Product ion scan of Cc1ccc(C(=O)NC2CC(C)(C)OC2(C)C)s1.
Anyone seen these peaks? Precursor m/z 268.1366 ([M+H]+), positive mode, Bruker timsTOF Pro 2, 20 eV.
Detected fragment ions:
> 30 %: 109.1017 [C8H13+]	125.0062 [C6H5OS+]	142.0328 [C6H8NOS+]	194.0641 [C10H12NOS+]	250.1264 [C14H20NOS+]	268.1371 [C14H22NO2S+] | 5–30 %: 212.0746 [C10H14NO2S+] | ≤ 5 %: 127.1126 [C8H15O+]
Ion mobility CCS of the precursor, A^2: 162.8
